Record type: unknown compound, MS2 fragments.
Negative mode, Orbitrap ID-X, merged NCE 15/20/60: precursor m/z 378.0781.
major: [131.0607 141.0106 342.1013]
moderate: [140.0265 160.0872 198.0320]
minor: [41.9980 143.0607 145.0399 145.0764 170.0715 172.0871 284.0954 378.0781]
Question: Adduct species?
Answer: [M+Cl]-
Question: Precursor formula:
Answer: C18H18Cl2N3O2-
Question: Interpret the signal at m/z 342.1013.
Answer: C18H17ClN3O2-
Question: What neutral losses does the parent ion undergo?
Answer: ClH (hydrogen chloride) to 342.1013
Question: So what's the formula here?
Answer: C18H18ClN3O2
Question: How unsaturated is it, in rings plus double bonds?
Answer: 11
Question: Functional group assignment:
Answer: amide; benzene ring; imidazole; aryl chloride
Question: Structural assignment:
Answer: Cc1cc(Cl)ccc1OCC(=O)NCCc1nc2ccccc2[nH]1
